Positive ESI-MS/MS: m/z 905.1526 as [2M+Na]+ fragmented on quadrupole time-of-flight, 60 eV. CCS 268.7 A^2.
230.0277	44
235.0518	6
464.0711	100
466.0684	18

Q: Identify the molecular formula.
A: C21H19N3O4S2
Q: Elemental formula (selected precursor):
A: C42H38N6NaO8S4+
Q: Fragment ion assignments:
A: 464.0711 C21H19N3NaO4S2+
Q: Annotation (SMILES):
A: N1(C(=O)c2ccccc2NC(=O)c2cccs2)CCc2ccc(S(=O)(=O)NC)cc21
